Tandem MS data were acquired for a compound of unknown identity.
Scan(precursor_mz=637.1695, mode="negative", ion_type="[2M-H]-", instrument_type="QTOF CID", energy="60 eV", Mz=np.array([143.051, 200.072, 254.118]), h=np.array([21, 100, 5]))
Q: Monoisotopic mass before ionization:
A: 319.0878
Q: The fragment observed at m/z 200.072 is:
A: C12H10NO2-
Q: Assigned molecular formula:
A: C16H17NO4S
Q: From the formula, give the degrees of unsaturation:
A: 9
Q: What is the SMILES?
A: c1c(C(=O)N(C)C2CCS(=O)(=O)C2)c(O)cc2ccccc12
